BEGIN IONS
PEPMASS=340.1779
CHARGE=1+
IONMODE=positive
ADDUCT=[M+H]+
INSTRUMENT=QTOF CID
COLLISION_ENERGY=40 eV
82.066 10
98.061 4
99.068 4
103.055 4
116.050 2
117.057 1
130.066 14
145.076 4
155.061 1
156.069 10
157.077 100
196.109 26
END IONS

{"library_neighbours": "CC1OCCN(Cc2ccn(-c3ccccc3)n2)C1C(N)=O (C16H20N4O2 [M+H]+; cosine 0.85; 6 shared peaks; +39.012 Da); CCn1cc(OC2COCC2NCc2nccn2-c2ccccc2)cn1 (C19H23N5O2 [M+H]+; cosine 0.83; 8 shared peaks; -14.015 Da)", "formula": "C18H21N5O2", "fragments": "196.109 C9H14N3O2+; 157.077 C10H9N2+; 156.069 C10H8N2+; 145.076 C9H9N2+; 82.066 C5H8N+", "smiles": "Cn1cc(OC2CN(Cc3nccn3-c3ccccc3)CC2O)cn1"}
